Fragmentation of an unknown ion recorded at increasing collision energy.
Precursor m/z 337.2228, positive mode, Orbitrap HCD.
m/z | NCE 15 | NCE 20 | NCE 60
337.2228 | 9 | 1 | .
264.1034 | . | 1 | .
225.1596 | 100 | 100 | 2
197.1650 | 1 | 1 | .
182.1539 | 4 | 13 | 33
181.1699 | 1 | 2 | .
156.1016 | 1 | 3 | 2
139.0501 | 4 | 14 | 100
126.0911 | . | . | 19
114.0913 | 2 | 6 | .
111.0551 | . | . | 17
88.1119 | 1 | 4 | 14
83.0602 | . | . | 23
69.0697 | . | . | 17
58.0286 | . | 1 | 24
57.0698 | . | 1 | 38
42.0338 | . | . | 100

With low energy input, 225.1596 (C12H21N2O2+) is the prominent product ion; with high energy input, 42.0338 (C2H4N+) is.
1. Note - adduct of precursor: [M+H]+
2. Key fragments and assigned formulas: 225.1596 C12H21N2O2+; 182.1539 C11H20NO+; 139.0501 C6H7N2O2+; 126.0911 C7H12NO+; 111.0551 C5H7N2O+; 88.1119 C5H14N+; 83.0602 C4H7N2+; 69.0697 C5H9+
3. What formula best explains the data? C17H28N4O3
4. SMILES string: CCCCN(C)C(=O)C1CCN(C(=O)c2cn(C)c(=O)n2C)CC1
